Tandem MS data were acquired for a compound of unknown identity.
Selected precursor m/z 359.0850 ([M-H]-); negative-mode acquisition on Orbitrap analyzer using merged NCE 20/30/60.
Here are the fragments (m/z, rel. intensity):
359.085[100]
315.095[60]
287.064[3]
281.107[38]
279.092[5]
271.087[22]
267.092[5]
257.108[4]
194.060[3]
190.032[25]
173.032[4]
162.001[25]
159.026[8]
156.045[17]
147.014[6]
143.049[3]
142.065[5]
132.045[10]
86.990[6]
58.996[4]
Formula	C21H16N2O2S
Smiles	CC1SC2(C(=O)Nc3ccccc32)N(c2ccc3ccccc3c2)C1=O
Name	5'-methyl-3'-(2-naphthyl)-1,3-dihydrospiro(2H-indole-3,2'-[1,3]-thiazolidine)-2,4'-dione
